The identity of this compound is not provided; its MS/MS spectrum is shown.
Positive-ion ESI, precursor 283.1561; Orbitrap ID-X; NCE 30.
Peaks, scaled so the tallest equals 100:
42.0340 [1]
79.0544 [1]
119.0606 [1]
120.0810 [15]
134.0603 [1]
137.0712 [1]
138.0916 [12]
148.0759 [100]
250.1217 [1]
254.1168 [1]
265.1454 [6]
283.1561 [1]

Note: [M+H]+ assumed; M = 283.1561 - 1.0073 = 282.1488 Da.
Mass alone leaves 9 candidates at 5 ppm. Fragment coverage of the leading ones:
C13H19FN4O2 -1.3 ppm, 94%
C16H18N4O +2.7 ppm, 100%
C14H23N2O2P -3.2 ppm, 94%
C15H23ClN2O -3.8 ppm, 94%
Since C16H18N4O explains more fragment intensity than any rival, it was chosen (+2.7 ppm, RDBE 10).
Major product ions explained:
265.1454 C16H17N4+, loss of water (H2O)
148.0759 C9H10NO+, loss of C7H9N3
120.0810 C8H10N+, loss of C8H9N3O
Correct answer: CN(C)c1cccc(C(=O)Nc2nccnc2C2CC2)c1 with formula C16H18N4O
